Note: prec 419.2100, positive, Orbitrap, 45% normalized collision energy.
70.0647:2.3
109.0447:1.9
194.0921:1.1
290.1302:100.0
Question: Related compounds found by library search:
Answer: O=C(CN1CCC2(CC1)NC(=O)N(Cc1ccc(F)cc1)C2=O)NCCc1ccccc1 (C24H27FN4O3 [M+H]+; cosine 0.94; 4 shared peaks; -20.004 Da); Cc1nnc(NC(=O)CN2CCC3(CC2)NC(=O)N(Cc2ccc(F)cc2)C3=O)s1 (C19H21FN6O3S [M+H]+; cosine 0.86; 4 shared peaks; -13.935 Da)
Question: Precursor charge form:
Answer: [M+H]+
Question: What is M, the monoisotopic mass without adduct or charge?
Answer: 418.2016
Question: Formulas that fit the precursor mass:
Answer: C15H31N8O2PS (-0.3 ppm), C21H27FN4O4 (+2.6 ppm), C14H35N4O6PS (+2.9 ppm), C16H28ClFN8O2 (+4.7 ppm); 60 CHNOPSFCl formulas within 5 ppm
Question: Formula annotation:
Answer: C21H27FN4O4
Question: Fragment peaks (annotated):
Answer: 290.1302 C15H17FN3O2+
Question: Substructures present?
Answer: amide; imide; tertiary amine; urea; benzene ring; piperidine; aryl fluoride
Question: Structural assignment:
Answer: O=C(CN1CCC2(CC1)NC(=O)N(Cc1ccc(F)cc1)C2=O)NCC1CCCO1
